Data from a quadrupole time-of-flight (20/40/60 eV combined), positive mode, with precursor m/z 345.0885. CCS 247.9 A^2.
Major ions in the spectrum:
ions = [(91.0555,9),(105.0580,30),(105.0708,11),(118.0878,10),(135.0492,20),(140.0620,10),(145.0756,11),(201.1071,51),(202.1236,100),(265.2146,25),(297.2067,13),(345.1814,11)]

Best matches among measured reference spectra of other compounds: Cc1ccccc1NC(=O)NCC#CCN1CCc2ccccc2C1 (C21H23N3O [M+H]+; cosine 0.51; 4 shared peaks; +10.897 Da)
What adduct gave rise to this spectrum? [M+H]+
Candidate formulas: C15H15F3N2O2S (+1.7 ppm), C13H20F3O3PS (-3.1 ppm), C17H16ClF3O2 (+6.2 ppm), C9H18ClFN6O3S (-6.2 ppm), C10H22ClN4O3PS (-7.7 ppm); 109 CHNOPSFCl formulas within 10 ppm
Formula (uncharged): C15H15F3N2O2S
What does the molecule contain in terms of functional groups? aniline nitrogen; sulfonamide; benzene ring; trifluoromethyl
Write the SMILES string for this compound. Cc1ccccc1CNc1ccc(S(N)(=O)=O)c(C(F)(F)F)c1
